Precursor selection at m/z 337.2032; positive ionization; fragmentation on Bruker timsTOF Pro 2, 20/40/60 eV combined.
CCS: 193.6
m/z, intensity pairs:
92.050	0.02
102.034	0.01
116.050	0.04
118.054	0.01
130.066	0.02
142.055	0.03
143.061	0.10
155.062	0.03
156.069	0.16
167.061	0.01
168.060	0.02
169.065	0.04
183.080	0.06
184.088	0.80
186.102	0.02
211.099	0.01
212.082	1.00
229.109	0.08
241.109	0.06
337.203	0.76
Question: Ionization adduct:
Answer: [M+H]+
Question: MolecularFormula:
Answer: C20H24N4O
Question: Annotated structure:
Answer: Cc1ccc(Nc2cccc(C(=O)N3CCC3C3CCCC3)c2)nn1
Question: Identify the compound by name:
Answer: N-[3-(2-cyclopentylazetidine-1-carbonyl)phenyl]-6-methylpyridazin-3-amine
